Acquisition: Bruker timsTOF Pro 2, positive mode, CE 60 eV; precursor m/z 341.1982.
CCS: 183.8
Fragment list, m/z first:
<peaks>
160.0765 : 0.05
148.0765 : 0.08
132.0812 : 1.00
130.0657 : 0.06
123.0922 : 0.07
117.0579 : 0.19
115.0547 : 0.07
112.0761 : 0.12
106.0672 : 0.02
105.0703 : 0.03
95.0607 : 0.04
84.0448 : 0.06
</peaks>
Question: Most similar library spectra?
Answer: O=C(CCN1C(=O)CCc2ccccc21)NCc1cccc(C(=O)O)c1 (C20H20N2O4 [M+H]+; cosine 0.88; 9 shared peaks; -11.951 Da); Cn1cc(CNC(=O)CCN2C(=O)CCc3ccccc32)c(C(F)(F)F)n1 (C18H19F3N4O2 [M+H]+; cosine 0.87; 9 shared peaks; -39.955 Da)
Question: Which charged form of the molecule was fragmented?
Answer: [M+H]+
Question: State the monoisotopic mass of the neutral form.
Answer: 340.1899
Question: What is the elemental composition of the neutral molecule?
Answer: C19H24N4O2
Question: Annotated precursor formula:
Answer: C19H25N4O2+
Question: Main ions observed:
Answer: 148.0765 C9H10NO+, 132.0812 C9H10N+, 117.0579 C8H7N+, 115.0547 C9H7+, 112.0761 C6H10NO+
Question: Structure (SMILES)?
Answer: Cc1cnn(CCCNC(=O)CCN2C(=O)CCc3ccccc32)c1
